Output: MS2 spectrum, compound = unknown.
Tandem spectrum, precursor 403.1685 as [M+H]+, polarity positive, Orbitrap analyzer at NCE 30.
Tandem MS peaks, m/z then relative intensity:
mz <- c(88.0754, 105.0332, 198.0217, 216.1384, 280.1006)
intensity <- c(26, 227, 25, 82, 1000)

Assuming [M+H]+, subtracting the adduct gives 403.1685 - 1.0073 = 402.1612 Da for the neutral.
formula_candidates=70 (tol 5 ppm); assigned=C21H26N2O4S; error=-0.3 ppm; rdbe=10
Here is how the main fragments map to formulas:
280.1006 C14H18NO3S+, loss of C7H9NO
105.0332 C7H5O+, loss of C14H22N2O3S; benzoyl
For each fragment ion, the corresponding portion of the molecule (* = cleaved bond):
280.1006 *C(=O)c1ccc(S(=O)(=O)N(C)C2CCCCC2)cc1
105.0332 *c1ccccc1OC
Our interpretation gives 4-[cyclohexyl(methyl)sulfamoyl]-N-(2-methoxyphenyl)benzamide (C21H26N2O4S): COc1ccccc1NC(=O)c1ccc(S(=O)(=O)N(C)C2CCCCC2)cc1
